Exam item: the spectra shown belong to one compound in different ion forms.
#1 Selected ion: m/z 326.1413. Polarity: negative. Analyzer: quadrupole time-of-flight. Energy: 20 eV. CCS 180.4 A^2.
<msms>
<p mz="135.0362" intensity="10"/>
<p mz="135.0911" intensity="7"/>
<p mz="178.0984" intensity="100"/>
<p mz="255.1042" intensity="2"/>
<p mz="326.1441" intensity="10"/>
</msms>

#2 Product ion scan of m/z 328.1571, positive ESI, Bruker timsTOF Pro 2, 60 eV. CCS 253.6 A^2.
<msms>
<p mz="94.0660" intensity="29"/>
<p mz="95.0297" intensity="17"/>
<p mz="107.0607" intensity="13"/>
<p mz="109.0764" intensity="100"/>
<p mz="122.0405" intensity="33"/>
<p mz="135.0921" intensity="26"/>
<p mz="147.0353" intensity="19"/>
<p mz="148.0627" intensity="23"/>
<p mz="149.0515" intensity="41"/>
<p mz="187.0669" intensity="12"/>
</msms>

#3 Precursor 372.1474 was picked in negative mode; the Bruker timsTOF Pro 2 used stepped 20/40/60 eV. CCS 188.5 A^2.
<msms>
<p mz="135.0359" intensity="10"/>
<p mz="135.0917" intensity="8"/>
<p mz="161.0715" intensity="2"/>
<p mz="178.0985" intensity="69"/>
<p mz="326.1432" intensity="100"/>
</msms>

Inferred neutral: 327.1486 from 326.1413 as [M-H]-, 327.1498 from 328.1571 as [M+H]+, 327.1492 from 372.1474 as [M+HCOO]-
Formula	C17H18FN5O
Fragments	from the [M+H]+ precursor, 149.0515 C8H6FN2+, 147.0353 C8H4FN2+, 135.0921 C8H11N2+, 122.0405 C7H5FN+, 109.0764 C6H9N2+
Smiles	Cc1c(C2CN(c3ccc(F)cc3C#N)CC2C(N)=O)cnn1C
